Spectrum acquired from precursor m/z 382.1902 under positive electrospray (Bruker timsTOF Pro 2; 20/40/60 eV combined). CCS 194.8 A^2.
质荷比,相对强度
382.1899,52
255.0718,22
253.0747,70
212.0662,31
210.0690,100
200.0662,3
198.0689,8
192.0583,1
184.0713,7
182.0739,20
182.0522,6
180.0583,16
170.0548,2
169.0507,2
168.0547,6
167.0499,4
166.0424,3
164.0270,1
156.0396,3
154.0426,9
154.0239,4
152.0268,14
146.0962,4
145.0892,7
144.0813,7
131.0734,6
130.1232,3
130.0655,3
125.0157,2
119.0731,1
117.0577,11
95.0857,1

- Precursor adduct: [M+H]+
- Possible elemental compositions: C20H23F4N3 (+0.3 ppm), C10H21F6N9 (+1.3 ppm), C12H27F4N5O2S (+2.0 ppm), C19H28ClN3O3 (+2.6 ppm), C25H23N3O (-3.1 ppm); 63 CHNOPSFCl formulas within 10 ppm
- Assigned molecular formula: C19H28ClN3O3
- Annotated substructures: aniline nitrogen, urea, benzene ring, morpholine, aryl chloride
- Translate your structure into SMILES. CC1(C)OCCC1CNC(=O)NCc1cc(Cl)ccc1N1CCOCC1
